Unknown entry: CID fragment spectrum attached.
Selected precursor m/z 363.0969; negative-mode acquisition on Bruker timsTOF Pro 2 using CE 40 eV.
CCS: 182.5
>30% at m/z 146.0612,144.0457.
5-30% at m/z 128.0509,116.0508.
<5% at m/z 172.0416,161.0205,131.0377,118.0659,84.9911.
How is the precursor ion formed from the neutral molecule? [M-H]-
Which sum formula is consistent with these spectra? C18H15F3N2O3
Inferred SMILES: C(NC(=O)C1CC(=O)Nc2ccccc21)c1ccc(OC(F)(F)F)cc1
